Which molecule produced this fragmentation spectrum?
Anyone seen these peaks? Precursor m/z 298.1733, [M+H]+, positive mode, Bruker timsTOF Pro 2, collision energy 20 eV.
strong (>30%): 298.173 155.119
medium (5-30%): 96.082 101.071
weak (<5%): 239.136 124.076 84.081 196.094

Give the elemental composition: C15H21F2N3O
Give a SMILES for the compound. CNC(=O)CN1CCC(NCc2ccc(F)cc2F)CC1
